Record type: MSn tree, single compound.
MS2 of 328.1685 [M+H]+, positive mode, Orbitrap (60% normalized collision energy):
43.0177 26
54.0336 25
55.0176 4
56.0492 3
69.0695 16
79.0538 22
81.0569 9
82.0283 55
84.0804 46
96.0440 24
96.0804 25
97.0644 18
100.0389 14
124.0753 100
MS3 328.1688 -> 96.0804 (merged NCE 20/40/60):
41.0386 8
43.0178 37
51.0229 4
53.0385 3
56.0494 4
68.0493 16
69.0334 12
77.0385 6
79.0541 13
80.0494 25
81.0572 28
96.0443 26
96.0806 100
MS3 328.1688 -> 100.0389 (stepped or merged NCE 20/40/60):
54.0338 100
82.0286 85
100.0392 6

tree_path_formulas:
C15H26N3O3S+ -(C9H16N2O3S)-> C6H10N+
Formula: C15H25N3O3S
Smiles: CC(C)c1ocnc1CN1CCCC(NS(=O)(=O)C2CC2)C1
